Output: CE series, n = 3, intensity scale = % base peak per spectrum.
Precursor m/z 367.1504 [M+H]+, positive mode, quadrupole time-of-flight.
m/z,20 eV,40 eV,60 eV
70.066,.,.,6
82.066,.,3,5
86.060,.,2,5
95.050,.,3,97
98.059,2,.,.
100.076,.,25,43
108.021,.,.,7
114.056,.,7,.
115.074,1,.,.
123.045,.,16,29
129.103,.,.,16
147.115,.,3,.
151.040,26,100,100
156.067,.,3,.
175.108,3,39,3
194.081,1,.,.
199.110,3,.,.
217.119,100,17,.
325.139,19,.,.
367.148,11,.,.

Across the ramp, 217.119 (C9H17N2O4+) is the base peak at the low end and 151.040 (C8H7O3+) at the high end.
Fragments: 325.139 C15H21N2O6+; 217.119 C9H17N2O4+; 175.108 C7H15N2O3+; 151.040 C8H7O3+; 129.103 C6H13N2O+; 123.045 C7H7O2+; 100.076 C5H10NO+; 95.050 C6H7O+
Formula: C17H22N2O7
Name: 2-(N-{[4-(2-hydroxy-5-methoxybenzoyl)morpholin-2-yl]methyl}acetamido)acetic acid
Smiles: COc1ccc(O)c(C(=O)N2CCOC(CN(CC(=O)O)C(C)=O)C2)c1
